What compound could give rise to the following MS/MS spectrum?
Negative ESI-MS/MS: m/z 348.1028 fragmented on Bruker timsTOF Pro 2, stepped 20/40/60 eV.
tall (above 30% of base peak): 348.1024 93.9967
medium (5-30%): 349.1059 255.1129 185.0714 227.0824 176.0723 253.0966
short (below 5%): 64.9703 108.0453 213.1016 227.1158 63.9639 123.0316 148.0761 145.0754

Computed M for [M-H]-: 348.1028 + 1.0073 = 349.1101
Filtering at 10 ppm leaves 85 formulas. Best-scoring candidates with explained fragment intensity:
C16H19N3O4S +1.3 ppm, 86%
C14H24NO5PS -3.4 ppm, 86%
C10H20N7O3PS +4.2 ppm, 86%
Result: C16H19N3O4S (+1.3 ppm, RDBE 9). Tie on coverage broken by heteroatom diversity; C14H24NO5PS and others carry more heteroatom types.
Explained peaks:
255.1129 C15H15N2O2-, loss of CH3NO2S
227.0824 C13H11N2O2-, loss of C3H7NO2S
185.0714 C11H9N2O-, loss of C5H9NO3S
176.0723 C10H10NO2-, loss of C6H8N2O2S
93.9967 CH4NO2S-, loss of C15H14N2O2
Match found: C16H19N3O4S / CNS(=O)(=O)c1cc(C(=O)N2CCCC2c2ccncc2)c(C)o1
